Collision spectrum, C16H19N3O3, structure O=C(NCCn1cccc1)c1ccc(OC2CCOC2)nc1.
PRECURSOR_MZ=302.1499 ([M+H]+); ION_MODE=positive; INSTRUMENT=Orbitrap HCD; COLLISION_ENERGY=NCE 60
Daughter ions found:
short (≤ 5 %): 94.0284 [C5H4NO+]	111.0914 [C6H11N2+]
medium (5–30 %): 41.0384 [C3H5+]	43.0540 [C3H7+]	71.0488 [C4H7O+]	165.0658 [C8H9N2O2+]
tall (> 30 %): 122.0234 [C6H4NO2+]
